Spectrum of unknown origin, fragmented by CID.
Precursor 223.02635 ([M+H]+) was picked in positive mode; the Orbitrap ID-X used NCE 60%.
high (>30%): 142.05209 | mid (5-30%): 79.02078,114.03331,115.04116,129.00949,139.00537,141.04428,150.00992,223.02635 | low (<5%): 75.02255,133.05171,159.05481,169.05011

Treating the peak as [M+H]+ leaves a neutral of 223.02635 - 1.0073 = 222.0191 Da.
Of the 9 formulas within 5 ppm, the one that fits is C10H7ClN2O2 (-2.4 ppm, RDBE 8).
Fragment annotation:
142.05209 C9H6N2+, loss of CH2ClO2
141.04428 C9H5N2+, loss of CH3ClO2
75.02255 C6H3+, loss of C4H5ClN2O2
Cleavage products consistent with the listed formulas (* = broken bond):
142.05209 *c1ccc(-n2ccc(*)n2)cc1
141.04428 *c1ccc(-n2ccc(*)n2)cc1
75.02255 *c1ccc(*)cc1
Record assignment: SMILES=O=C(O)c1ccn(-c2ccc(Cl)cc2)n1; formula=C10H7ClN2O2
